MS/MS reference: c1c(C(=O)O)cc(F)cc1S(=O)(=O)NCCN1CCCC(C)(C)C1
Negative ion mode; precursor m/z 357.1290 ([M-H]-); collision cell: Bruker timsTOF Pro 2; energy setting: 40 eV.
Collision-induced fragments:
peaks <- data.frame(mz = c(219.117, 201.106, 313.139, 218.118, 64.970),
  ab = c(100, 6, 5, 3, 2),
  assignment = c("C9H19N2O2S-", "C9H17N2OS-", "C15H22FN2O2S-", NA, "HO2S-"))
CCS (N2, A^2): 190.5
